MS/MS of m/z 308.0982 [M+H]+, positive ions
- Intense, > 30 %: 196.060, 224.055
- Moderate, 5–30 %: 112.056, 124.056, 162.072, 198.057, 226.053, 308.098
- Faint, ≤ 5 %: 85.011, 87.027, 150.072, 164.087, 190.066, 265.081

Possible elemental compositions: C15H18ClN3S (-0.2 ppm), C13H14FN5OS (+2.0 ppm), C9H14FN5O6 (-6.1 ppm); 47 CHNOPSFCl formulas within 10 ppm
What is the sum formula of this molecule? C13H14FN5OS
Determine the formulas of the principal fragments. 224.055 C11H11FNOS+, 196.060 C10H11FNS+, 124.056 C7H7FN+
Substructures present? lactam; thioether; benzene ring; aryl fluoride
Report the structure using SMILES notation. c1(F)cccc(N2CCCC(Sc3nnnn3C)C2=O)c1
Instrument: Bruker timsTOF Pro 2
Which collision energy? 20 eV
Collision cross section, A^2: 166.7
